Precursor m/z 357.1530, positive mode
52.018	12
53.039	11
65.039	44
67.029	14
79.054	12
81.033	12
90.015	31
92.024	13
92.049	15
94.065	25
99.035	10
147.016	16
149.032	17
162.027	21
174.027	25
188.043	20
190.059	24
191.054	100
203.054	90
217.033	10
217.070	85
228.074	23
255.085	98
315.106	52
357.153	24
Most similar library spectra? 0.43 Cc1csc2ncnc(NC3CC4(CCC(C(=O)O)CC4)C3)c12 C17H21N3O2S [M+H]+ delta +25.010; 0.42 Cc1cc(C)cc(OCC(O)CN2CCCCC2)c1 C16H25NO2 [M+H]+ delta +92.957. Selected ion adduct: [M+H]+. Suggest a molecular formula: C16H19F3N4O2. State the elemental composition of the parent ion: C16H20F3N4O2+. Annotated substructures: carboxylic acid, piperidine, pyrrolidine, pyrimidine, trifluoromethyl. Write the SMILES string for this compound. O=C(O)CC1C2CN(c3cc(C(F)(F)F)nc(N4CCC4C)n3)CC12. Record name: Ketohexokinase inhibitor 1. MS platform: Orbitrap ID-X, MSn scans merged into one pseudo-MS2. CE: NCE 20/40/45/60 merged.
